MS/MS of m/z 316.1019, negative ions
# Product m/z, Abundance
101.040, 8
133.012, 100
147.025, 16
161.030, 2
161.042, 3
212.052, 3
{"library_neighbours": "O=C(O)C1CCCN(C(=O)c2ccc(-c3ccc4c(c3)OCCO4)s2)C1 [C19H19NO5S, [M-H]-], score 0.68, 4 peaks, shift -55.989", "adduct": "[M-H]-", "formula": "C17H19NO3S", "precursor_ion": "C17H18NO3S-", "fragments": "161.042 C10H9S-; 133.012 C8H5S-", "smiles": "CN(Cc1csc2ccccc12)C(=O)C1CCC(C(=O)O)C1", "instrument": "Bruker timsTOF Pro 2", "collision_energy": "60 eV", "ccs": "176.7"}
